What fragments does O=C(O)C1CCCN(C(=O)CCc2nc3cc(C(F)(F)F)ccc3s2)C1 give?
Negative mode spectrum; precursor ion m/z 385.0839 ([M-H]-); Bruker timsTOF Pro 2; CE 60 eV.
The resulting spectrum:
> 30 %: [201.9940 [C8H3F3NS-] 181.9879 [C8H2F2NS-] 128.0714 [C6H10NO2-] 191.0021]
5–30 %: [161.9814 [C8HFNS-] 141.9755]
≤ 5 %: [228.0095]
